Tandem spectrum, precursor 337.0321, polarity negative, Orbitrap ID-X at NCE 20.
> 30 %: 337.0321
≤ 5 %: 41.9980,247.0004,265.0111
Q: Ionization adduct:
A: [M-H]-
Q: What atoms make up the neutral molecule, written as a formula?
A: C14H14N2O4S2
Q: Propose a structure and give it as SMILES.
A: CCOC(=O)c1c(NC(=O)c2cccs2)sc(C(N)=O)c1C
